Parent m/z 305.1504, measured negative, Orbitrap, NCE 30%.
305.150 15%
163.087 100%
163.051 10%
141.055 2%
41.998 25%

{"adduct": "[M-H]-", "neutral_mass": "306.1580", "formula": "C16H22N2O4", "precursor_ion": "C16H21N2O4-", "diagnostic_ions": "41.998 = cyanate", "smiles": "CC(C)c1ccc(C(=O)NC2(CC(=O)O)CCOCC2)nc1"}
